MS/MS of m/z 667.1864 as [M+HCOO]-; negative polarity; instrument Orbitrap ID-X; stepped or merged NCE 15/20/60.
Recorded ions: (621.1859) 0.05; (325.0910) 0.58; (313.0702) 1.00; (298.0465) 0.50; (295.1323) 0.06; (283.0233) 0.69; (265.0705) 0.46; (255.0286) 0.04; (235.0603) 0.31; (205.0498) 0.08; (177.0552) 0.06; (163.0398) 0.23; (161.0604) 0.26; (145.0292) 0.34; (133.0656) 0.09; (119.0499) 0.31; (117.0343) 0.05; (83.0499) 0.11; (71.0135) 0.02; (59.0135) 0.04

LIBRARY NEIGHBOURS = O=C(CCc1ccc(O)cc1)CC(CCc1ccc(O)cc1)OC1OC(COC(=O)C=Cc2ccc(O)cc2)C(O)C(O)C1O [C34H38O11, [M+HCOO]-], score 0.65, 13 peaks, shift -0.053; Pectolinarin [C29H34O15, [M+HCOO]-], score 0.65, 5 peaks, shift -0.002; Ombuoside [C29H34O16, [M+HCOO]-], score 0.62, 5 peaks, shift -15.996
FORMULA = C29H34O15
FRAGMENTS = 325.0910 C15H17O8-, 313.0702 C17H13O6-, 298.0465 C16H10O6-, 265.0705 C13H13O6-, 235.0603 C12H11O5-, 163.0398 C9H7O3-, 145.0292 C9H5O2-, 83.0499 C5H7O-
DIAGNOSTIC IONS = 59.0135 = acetate or sugar cross-ring ion
GROUPS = phenol, alcohol, methoxy, glycoside, benzene ring
SMILES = COc1ccc(-c2cc(=O)c3c(O)c(OC)c(OC4OC(CO)C(O)C(O)C4OC4OC(C)C(O)C(O)C4O)cc3o2)cc1
